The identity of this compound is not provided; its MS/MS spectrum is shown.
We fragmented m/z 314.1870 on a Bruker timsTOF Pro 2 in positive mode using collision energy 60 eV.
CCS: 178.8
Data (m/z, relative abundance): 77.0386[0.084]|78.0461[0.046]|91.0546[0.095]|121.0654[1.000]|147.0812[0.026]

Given [M+H]+, one obtains M = 314.1870 - 1.0073 = 313.1797 Da.
Elemental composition C18H23N3O2 (+2.2 ppm, RDBE 9), picked from 25 formulas within 10 ppm.
Top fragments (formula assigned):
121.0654 C8H9O+, loss of C10H15N3O
91.0546 C7H7+, loss of C11H17N3O2
78.0461 C6H6+, loss of C12H18N3O2
77.0386 C6H5+, loss of C12H19N3O2; phenyl
Possible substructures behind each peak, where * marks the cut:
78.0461 *c1ccc(*)cc1
77.0386 *c1ccc(*)cc1
The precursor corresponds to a C18H23N3O2 species with structure c1cc(C2(C(=O)NCc3cc[nH]n3)CCCCC2)ccc1OC.
